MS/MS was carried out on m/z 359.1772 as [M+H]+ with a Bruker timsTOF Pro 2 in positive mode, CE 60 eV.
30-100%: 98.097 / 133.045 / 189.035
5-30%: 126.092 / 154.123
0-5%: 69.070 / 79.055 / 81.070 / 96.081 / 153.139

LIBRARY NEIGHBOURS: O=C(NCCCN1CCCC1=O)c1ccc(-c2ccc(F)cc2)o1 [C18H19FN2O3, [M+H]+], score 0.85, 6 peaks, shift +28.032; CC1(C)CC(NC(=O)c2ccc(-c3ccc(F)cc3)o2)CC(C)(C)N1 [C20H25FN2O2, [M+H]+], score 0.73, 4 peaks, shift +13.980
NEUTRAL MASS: 358.1693
FORMULA: C20H23FN2O3
PRECURSOR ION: C20H24FN2O3+
FRAGMENTS: 189.035 C11H6FO2+, 133.045 C9H6F+, 98.097 C6H12N+
SMILES: O=C(NCCCN1CCCCCC1=O)c1ccc(-c2ccc(F)cc2)o1
NAME: 5-(4-fluorophenyl)-N-[3-(2-oxoazepan-1-yl)propyl]furan-2-carboxamide
